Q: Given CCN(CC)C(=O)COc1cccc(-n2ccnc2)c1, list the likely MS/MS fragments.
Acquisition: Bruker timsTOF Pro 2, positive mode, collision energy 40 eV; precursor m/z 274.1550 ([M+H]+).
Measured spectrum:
+++, >30%: [132.0687 [C8H8N2+] 160.0638 [C9H8N2O+] 161.0715 [C9H9N2O+] 173.0715 [C10H9N2O+]]
++, 5-30%: [274.1560 [C15H20N3O2+] 143.0612 [C9H7N2+] 144.0686 [C9H8N2+] 201.0668 [C11H9N2O2+] 131.0613 [C8H7N2+] 145.0766 [C9H9N2+]]
+, <5%: [104.0498]
